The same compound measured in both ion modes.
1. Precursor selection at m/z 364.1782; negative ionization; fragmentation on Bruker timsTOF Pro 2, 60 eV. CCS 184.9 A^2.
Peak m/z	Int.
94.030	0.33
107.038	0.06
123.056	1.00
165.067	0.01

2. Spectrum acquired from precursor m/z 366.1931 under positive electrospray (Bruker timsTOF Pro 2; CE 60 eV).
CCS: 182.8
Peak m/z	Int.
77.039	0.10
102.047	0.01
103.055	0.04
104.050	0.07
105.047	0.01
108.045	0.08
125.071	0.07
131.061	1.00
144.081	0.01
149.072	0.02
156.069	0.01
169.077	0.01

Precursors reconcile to 365.1855 from 364.1782 as [M-H]-; 365.1858 from 366.1931 as [M+H]+.
- Formula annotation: C20H23N5O2
- Assign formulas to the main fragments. from the [M+H]+ precursor, 131.061 C8H7N2+; 125.071 C6H9N2O+; 108.045 C6H6NO+; 104.050 C7H6N+; 77.039 C6H5+
- Annotation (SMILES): CC(=O)NCc1cc(OC2CCN(Cc3cccc4cn[nH]c34)C2)ccn1
